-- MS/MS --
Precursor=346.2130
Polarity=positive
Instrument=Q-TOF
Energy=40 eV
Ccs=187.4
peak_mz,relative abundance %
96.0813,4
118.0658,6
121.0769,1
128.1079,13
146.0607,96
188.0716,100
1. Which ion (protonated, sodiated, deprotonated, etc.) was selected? [M+H]+
2. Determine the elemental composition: C19H27N3O3
3. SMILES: c1cc(C(=O)N(C)CC2CC(OC)CN2C)cc2c1N(C(C)=O)CC2
